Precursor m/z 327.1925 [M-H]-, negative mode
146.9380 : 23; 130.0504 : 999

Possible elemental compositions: C16H28N2O5 (-0.1 ppm), C9H28N8O3S (-2.2 ppm), C9H25FN8O4 (+4.6 ppm); 14 CHNOPSFCl formulas within 5 ppm. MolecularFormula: C16H28N2O5. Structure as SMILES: C1(OCCCC)CC(NC(=O)N2CCOC(C(=O)O)C2)C1(C)C. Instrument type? Orbitrap ID-X. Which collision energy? 30% (normalized).
